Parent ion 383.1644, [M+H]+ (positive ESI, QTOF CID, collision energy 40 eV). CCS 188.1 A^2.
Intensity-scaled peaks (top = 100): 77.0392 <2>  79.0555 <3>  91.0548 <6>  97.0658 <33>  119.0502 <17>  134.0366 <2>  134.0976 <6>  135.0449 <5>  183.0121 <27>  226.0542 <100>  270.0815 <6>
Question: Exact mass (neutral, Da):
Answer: 382.1562
Question: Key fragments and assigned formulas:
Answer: 226.0542 C10H12NO3S+, 183.0121 C8H7O3S+, 119.0502 C8H7O+, 97.0658 C6H9O+, 91.0548 C7H7+
Question: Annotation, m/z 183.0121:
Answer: C8H7O3S+
Question: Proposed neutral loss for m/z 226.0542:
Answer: C8H15NO2
Question: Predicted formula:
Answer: C18H26N2O5S
Question: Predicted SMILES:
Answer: CCNS(=O)(=O)c1ccc(C)c(C(=O)N2CCOC3(CCCOC3)C2)c1
